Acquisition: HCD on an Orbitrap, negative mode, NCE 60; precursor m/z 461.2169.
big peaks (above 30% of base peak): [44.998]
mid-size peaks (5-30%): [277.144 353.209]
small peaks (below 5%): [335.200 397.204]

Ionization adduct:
[M+HCOO]-
Candidate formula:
C24H32O6
Identify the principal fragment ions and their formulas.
335.200 C23H27O2-; 277.144 C16H21O4-
Class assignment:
Lipids and lipid-like molecules > Steroids and steroid derivatives > Steroid lactones
What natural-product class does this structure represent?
Terpenoids; Steroids; Bufadienolides
Candidate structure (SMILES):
CC12CCC(O)CC1CCC1C2C(O)C(=O)C2(C)C(c3ccc(=O)oc3)CCC12O
Identified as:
Arenobufagin
Q: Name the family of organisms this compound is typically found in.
Bufonidae
